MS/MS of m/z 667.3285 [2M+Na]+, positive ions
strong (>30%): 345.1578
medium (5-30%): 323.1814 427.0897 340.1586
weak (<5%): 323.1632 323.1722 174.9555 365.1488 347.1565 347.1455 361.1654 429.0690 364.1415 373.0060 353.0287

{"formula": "C17H23FN2O3", "instrument": "Bruker timsTOF Pro 2", "collision_energy": "stepped 20/40/60 eV", "ccs": "252.0"}
